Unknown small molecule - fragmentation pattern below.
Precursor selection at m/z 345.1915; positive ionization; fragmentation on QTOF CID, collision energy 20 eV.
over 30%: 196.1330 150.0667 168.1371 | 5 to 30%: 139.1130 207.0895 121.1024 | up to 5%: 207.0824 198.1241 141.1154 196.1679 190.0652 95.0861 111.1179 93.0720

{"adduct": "[M+H]+", "formula": "C18H24N4O3", "name": "3-cyclohexyl-N-{[(2-oxo-2,3-dihydro-1H-1,3-benzodiazol-5-yl)carbamoyl]methyl}propanamide", "smiles": "O=C(CCC1CCCCC1)NCC(=O)Nc1ccc2[nH]c(=O)[nH]c2c1"}
